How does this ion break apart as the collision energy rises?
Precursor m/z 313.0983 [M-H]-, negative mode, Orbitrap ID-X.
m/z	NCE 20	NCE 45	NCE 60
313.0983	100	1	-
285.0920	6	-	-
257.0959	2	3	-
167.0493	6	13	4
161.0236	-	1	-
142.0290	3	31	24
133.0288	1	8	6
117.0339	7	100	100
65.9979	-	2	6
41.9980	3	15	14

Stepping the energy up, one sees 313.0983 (C20H13N2O2-) lose its lead to 117.0339 (C8H5O-).
FRAGMENTS	142.0290 C9H4NO-; 117.0339 C8H5O-; 41.9980 CNO-
FORMULA	C20H14N2O2
SMILES	O=C(NN=Cc1cccc2ccccc12)c1cc2ccccc2o1
NAME	N'-(1-naphthylmethylene)-1-benzofuran-2-carbohydrazide
